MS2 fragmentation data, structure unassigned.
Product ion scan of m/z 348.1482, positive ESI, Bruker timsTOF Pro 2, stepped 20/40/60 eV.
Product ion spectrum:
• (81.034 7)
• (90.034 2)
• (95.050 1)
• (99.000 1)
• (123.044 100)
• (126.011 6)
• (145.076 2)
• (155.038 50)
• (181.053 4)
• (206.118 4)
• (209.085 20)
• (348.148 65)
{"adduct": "[M+H]+", "formula": "C18H22ClN3O2", "groups": "amide; aniline nitrogen; pyridine; piperidine; furan; aryl chloride", "smiles": "Cc1ccc(Cl)c(N2CCC(NC(=O)c3cc(C)oc3C)CC2)n1"}
